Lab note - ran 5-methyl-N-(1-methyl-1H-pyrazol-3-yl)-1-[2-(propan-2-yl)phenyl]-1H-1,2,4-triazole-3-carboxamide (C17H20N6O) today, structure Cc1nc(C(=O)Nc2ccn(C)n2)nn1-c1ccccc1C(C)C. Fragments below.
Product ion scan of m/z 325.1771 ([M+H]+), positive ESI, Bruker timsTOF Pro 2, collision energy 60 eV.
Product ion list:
172.0870;0.07|170.0721;0.15 C10H8N3+|158.0926;0.24|144.0746;0.13|143.0674;0.13|131.0608;0.09|119.0608;0.17|118.0644;0.19|117.0576;0.20|116.0567;0.16|115.0546;0.25|92.0494;0.07|91.0543;1.00 C7H7+|89.0386;0.08|77.0386;0.15 C6H5+
Collision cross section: 184.5
